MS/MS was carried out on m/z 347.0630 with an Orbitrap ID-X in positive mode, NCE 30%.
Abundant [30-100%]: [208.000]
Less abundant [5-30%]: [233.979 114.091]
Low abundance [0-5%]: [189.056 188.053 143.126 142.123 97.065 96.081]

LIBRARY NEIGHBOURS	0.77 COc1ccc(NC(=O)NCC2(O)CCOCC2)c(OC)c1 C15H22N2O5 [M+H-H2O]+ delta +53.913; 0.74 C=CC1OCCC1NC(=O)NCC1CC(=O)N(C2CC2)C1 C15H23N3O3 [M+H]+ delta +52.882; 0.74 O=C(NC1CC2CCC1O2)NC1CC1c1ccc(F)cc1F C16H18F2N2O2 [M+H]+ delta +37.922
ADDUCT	[M+H]+
CANDIDATE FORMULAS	C15H14N4O2S2 (-0.3 ppm), C14H13ClF6O (-0.5 ppm), C10H6F4N8O2 (+2.1 ppm), C15H8F6N2O (+4.7 ppm); 65 CHNOPSFCl formulas within 5 ppm
FORMULA	C15H14N4O2S2
FRAGMENTS	233.979 C9H4N3OS2+, 208.000 C8H6N3S2+, 114.091 C6H12NO+
GROUPS	urea, benzene ring, thiazole
SMILES	C=CC1OCCC1NC(=O)Nc1nc2ccc3scnc3c2s1
